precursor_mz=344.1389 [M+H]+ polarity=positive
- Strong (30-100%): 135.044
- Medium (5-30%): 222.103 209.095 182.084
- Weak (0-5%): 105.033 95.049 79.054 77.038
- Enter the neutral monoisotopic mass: 343.1321
- Which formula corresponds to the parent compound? C21H17N3O2
- Product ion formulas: 222.103 C14H12N3+, 209.095 C13H11N3+, 135.044 C8H7O2+
- Assigned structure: c1cc(NCc2ccc3c(c2)OCO3)cc(-c2nc3ccccc3[nH]2)c1
- Instrument: Orbitrap ID-X
- Collision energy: 60% (normalized)
